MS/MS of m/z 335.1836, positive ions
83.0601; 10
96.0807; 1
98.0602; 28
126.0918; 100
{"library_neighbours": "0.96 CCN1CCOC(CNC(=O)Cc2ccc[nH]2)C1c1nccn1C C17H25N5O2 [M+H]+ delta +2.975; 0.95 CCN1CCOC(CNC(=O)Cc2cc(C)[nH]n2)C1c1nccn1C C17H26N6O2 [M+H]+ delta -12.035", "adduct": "[M+H]+", "formula": "C15H22N6O3", "precursor_ion": "C15H23N6O3+", "smiles": "CCN1CCOC(CNC(=O)c2nonc2C)C1c1nccn1C", "instrument": "Bruker timsTOF Pro 2", "collision_energy": "60 eV", "ccs": "176.5"}
